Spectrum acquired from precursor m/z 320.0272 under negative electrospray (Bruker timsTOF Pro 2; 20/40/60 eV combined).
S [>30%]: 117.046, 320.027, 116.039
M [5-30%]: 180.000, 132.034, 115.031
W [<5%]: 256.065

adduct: [M-H]-
neutral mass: 321.0339
candidate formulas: C14H12ClN3O2S (+1.9 ppm), C12H5F6N3O (+2.5 ppm), C12H11N5O2S2 (-2.9 ppm); 81 CHNOPSFCl formulas within 10 ppm
formula: C14H12ClN3O2S
fragments: 117.046 C7H5N2-; 116.039 C7H4N2-; 115.031 C7H3N2-
smiles: Cc1cc(Cl)ccc1NS(=O)(=O)c1c[nH]c2ncccc12
name: N-(4-chloro-2-methylphenyl)-1H-pyrrolo[2,3-b]pyridine-3-sulfonamide
